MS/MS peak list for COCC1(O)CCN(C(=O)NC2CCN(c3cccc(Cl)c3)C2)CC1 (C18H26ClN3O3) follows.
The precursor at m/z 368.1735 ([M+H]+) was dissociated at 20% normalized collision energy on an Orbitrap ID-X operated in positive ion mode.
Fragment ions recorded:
96.080 9 C6H10N+
128.107 10 C7H14NO+
146.117 100 C7H16NO2+
223.063 62 C11H12ClN2O+
368.173 16 C18H27ClN3O3+
